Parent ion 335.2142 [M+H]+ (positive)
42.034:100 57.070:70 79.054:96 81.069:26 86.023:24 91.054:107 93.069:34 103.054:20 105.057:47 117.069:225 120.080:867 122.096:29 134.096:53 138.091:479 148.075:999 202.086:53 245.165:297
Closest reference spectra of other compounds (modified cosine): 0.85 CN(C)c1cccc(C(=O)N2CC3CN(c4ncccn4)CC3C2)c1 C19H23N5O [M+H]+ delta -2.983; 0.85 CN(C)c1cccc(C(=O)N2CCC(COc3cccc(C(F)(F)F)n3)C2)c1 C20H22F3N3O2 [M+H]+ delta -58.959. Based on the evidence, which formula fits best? C19H30N2OS. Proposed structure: CN(C)c1cccc(C(=O)N2CCCCC2CSC(C)(C)C)c1. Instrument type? Orbitrap ID-X. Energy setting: NCE 60.
